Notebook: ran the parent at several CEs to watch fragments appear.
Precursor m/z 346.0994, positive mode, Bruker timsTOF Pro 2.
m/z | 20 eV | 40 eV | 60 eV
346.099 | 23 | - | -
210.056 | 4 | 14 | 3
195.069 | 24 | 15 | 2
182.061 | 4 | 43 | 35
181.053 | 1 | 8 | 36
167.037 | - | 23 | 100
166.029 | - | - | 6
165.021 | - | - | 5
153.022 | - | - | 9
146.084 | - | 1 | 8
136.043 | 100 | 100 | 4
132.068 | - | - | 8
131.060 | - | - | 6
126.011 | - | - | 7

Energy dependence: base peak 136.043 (C4H10NO2S+) at low CE -> 167.037 (C8H8ClN2+) at high CE.
Question: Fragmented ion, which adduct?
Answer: [M+H]+
Question: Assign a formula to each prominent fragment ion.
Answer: 195.069 C10H12ClN2+, 181.053 C9H10ClN2+, 167.037 C8H8ClN2+, 136.043 C4H10NO2S+
Question: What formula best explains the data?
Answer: C14H20ClN3O3S
Question: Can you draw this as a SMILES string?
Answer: c12ccc(Cl)cc1N(C(=O)CN(C)S(=O)(=O)CC)CCN2C
